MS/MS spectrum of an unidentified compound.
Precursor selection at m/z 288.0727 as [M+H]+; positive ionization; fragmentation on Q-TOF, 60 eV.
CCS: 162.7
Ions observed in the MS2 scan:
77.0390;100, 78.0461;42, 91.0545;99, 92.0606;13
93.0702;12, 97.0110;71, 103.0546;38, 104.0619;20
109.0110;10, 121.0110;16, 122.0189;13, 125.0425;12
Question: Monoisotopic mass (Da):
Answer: 287.0650
Question: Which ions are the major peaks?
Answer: 125.0425 C7H9S+; 122.0189 C7H6S+; 121.0110 C7H5S+; 109.0110 C6H5S+
Question: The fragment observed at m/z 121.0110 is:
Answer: C7H5S+
Question: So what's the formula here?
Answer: C12H17NO3S2
Question: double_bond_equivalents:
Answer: 5
Question: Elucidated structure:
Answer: CC1(c2ccc(S(=O)(=O)N3CCOCC3)s2)CC1
